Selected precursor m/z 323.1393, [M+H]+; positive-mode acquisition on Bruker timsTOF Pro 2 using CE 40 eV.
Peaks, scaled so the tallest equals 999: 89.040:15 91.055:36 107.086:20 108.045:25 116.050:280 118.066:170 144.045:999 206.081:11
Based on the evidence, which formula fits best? C19H18N2O3
Top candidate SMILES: c1cc(C(C)(C)C(=O)O)ccc1NC(=O)c1ccc2[nH]ccc2c1
Name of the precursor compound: 2-[4-(1H-indole-5-amido)phenyl]-2-methylpropanoic acid
